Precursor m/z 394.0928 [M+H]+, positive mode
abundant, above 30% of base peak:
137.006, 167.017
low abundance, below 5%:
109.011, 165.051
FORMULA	C19H17F2NO4S
RDBE	11
SMILES	O=C(O)C1CN(C(=O)c2cc3c(s2)CCOC3)CC1c1ccc(F)cc1F
INSTRUMENT	Bruker timsTOF Pro 2
COLLISION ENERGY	40 eV
CCS	189.5
